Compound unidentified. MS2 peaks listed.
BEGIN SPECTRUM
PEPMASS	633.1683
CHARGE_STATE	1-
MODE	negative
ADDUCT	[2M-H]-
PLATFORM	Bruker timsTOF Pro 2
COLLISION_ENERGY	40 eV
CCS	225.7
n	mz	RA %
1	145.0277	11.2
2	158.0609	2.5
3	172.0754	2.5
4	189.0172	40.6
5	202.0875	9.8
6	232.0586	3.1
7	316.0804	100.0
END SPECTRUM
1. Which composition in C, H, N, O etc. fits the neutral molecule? C14H14F3NO4
2. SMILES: O=C(O)CC1CN(C(=O)c2ccccc2C(F)(F)F)CCO1
3. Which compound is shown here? 2-{4-[2-(trifluoromethyl)benzoyl]morpholin-2-yl}acetic acid
